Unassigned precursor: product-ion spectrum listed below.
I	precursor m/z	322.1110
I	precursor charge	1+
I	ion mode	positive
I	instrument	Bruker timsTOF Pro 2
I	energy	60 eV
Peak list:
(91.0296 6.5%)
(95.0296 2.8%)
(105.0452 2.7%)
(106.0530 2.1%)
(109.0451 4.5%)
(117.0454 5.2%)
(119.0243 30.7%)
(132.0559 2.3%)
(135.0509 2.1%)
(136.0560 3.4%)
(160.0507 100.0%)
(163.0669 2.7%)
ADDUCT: [M+H]+
NEUTRAL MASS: 321.1026
FRAGMENTS: 160.0507 C8H6N3O+; 109.0451 C7H6F+
DIAGNOSTIC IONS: 109.0451 = fluorobenzyl
FORMULA: C17H12FN5O
GROUPS: amide, benzene ring, pyridine, imidazole, pyrazole, aryl fluoride
SMILES: O=C(Nc1ccc2nccn2c1)c1ccn(-c2ccc(F)cc2)n1
